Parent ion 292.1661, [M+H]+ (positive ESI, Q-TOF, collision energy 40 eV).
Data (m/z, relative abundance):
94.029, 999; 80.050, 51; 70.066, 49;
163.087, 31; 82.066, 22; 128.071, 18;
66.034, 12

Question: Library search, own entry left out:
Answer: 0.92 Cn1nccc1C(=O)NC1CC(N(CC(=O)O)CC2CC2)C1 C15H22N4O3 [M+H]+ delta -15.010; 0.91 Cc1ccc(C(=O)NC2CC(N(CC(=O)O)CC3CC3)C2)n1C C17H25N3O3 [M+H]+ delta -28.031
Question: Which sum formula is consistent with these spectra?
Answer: C15H21N3O3
Question: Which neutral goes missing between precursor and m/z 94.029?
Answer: C10H18N2O2
Question: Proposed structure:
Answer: O=C(O)CN(CC1CC1)C1CC(NC(=O)c2ccc[nH]2)C1
